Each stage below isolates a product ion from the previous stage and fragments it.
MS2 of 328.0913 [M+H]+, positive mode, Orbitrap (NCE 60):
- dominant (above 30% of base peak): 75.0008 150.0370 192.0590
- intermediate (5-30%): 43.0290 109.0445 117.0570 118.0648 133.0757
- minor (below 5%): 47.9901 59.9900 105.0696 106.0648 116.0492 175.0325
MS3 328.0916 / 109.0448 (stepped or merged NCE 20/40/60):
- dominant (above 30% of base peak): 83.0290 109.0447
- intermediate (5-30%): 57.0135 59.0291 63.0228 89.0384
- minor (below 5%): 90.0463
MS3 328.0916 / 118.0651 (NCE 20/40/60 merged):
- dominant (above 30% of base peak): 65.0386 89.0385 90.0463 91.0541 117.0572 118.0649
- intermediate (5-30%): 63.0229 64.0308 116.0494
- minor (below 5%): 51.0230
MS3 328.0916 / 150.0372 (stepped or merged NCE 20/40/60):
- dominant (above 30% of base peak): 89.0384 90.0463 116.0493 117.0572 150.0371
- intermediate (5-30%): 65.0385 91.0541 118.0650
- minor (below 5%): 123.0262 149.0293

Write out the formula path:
C17H15FN3OS+, minus C10H9N3OS gives C7H6F+
C17H15FN3OS+, minus C9H7FN2OS gives C8H8N+
FORMULA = C17H14FN3OS
SMILES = Cc1ccccc1-c1nnc(NC(=O)Cc2ccc(F)cc2)s1
